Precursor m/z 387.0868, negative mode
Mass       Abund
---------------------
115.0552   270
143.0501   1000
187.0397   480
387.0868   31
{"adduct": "[M-H]-", "formula": "C23H16O6", "fragments": "187.0397 C11H7O3-, 143.0501 C10H7O-, 115.0552 C9H7-", "class": "Naphthalenes / Naphthalenecarboxylic acids and derivatives", "smiles": "c1(O)c(C(=O)O)cc2ccccc2c1Cc1c(O)c(C(=O)O)cc2ccccc12", "name": "Pamoic acid", "instrument": "Orbitrap ID-X, MSn scans merged into one pseudo-MS2", "collision_energy": "NCE 15/20/40/60 merged"}
